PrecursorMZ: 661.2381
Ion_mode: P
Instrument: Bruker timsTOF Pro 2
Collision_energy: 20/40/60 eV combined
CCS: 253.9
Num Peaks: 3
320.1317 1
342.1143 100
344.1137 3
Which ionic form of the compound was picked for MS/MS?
[2M+Na]+
Give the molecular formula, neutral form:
C17H21NO3S
